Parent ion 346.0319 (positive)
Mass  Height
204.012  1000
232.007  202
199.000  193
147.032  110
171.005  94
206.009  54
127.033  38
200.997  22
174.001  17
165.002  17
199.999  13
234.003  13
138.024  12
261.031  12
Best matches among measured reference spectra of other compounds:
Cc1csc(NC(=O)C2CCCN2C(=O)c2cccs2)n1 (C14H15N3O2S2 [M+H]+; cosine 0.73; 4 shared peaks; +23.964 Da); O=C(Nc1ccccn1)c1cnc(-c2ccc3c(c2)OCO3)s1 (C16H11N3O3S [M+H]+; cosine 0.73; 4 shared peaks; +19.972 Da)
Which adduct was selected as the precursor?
[M+H]+
Which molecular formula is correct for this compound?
C15H11N3O3S2
Sum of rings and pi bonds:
12
Output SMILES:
CN(C(=O)c1cnc(-c2ccc3c(c2)OCO3)s1)c1nccs1
Which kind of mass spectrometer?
Bruker timsTOF Pro 2
Collision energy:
40 eV
CCS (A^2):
177.3
